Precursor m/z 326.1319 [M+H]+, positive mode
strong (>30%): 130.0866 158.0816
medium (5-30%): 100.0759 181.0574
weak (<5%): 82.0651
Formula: C15H17F2N3O3
Groups: ester; alcohol; methoxy; tertiary amine; benzene ring; pyrrolidine; imidazole
Smiles: c1ccc2nc(CN3CC(O)CC3C(=O)OC)n(C(F)F)c2c1
Instrument: Bruker timsTOF Pro 2
Collision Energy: 40 eV
Ccs: 169.9
